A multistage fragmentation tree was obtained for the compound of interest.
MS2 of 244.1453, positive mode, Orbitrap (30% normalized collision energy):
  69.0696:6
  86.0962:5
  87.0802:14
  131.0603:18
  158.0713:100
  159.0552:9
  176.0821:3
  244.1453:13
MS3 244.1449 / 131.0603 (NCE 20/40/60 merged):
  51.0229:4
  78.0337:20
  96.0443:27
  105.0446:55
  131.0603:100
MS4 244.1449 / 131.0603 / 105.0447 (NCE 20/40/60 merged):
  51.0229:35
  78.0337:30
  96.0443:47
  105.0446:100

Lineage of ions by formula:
C14H18N3O+, minus C6H11NO gives C8H7N2+, minus C2H2 gives C6H5N2+
Ion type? [M+H-H2O]+
Top-ranked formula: C14H19N3O2
Structure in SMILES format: c1ccc2nc(CC(=O)NC(C)(C)C(C)O)cn2c1
